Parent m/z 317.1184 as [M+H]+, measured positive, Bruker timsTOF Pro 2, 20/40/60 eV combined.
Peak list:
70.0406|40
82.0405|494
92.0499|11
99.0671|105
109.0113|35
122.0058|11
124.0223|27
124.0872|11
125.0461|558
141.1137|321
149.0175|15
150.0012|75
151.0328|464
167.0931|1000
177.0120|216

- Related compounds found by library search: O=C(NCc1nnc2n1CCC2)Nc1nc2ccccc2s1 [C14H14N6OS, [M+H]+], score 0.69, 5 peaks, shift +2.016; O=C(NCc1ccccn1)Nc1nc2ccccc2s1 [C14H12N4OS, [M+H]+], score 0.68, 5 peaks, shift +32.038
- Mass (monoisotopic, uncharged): 316.1106
- Which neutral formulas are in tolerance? C14H16N6OS (+1.6 ppm), C15H18F2O5 (-3.5 ppm), C13H26ClFOS2 (+4.3 ppm), C15H17N4O2P (+7.0 ppm); 58 CHNOPSFCl formulas within 10 ppm
- Give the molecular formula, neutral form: C14H16N6OS
- How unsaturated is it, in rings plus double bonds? 10
- What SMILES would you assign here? CC(C)n1cnnc1CNC(=O)Nc1nc2ccccc2s1
